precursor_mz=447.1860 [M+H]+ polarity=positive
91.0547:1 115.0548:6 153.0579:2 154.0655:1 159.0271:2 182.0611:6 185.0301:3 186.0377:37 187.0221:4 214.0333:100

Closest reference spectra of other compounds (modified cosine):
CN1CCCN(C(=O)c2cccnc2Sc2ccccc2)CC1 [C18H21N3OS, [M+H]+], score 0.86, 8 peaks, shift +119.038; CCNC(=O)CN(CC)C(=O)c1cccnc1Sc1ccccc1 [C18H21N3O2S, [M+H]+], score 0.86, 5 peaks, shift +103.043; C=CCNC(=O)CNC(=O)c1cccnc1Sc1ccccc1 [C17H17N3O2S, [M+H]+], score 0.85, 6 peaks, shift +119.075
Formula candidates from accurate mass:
C25H26N4O2S (+2.4 ppm), C15H32FN4O6PS (+5.2 ppm), C19H28ClF5N2O2 (+6.2 ppm), C17H25F3N8OS (-8.3 ppm); 206 CHNOPSFCl formulas within 10 ppm
Q: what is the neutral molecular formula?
C25H26N4O2S
Q: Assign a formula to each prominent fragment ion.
214.0333 C12H8NOS+, 186.0377 C11H8NS+
Compound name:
N-benzyl-2-{4-[2-(phenylsulfanyl)pyridine-3-carbonyl]piperazin-1-yl}acetamide
In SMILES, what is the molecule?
O=C(CN1CCN(C(=O)c2cccnc2Sc2ccccc2)CC1)NCc1ccccc1
MS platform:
Bruker timsTOF Pro 2
Which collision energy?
60 eV
Collision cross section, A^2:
215.1
